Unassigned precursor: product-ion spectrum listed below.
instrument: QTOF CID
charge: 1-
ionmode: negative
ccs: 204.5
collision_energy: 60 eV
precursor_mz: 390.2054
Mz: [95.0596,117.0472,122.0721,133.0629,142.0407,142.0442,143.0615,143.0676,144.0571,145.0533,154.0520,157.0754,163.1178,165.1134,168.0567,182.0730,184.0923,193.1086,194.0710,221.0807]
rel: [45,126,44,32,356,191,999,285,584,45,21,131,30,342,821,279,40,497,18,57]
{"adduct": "[M-H]-", "formula": "C21H25N7O", "smiles": "Cc1nc(C(=O)N(C)C)nc(N2CCC(Nc3nccc4ccncc34)C2)c1C"}
